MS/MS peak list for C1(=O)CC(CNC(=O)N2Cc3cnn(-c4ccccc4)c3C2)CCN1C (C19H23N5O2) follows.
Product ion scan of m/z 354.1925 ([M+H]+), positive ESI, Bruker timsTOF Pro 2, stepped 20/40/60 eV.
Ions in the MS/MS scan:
mass, rel. int.
115.054, 0.098
117.058, 0.049
118.065, 0.032
130.066, 0.109
142.066, 0.116
156.069, 0.062
157.077, 0.217
159.092, 0.320
167.061, 0.046
168.068, 0.032
169.088, 0.948
171.092, 0.064
186.103, 1.000
212.083, 0.414
354.193, 0.518
Collision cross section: 191.6
